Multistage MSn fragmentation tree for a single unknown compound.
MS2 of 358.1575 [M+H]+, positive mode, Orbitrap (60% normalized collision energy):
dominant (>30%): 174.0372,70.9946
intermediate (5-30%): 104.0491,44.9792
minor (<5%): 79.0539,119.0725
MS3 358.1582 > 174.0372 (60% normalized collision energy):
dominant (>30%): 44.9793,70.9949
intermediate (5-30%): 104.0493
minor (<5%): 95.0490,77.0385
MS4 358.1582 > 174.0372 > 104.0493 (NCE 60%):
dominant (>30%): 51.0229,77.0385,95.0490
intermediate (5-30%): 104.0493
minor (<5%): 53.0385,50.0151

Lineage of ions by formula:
C19H24N3O2S+ -(C9H16N2O2)-> C10H8NS+ -(C3H2S)-> C7H6N+
Question: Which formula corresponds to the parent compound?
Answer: C19H23N3O2S
Question: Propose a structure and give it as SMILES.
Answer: O=C(NCc1csc(-c2ccccc2)n1)NC1CCCC2OCCC12
Question: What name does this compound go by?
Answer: 1-(octahydro-1-benzofuran-4-yl)-3-[(2-phenyl-1,3-thiazol-4-yl)methyl]urea
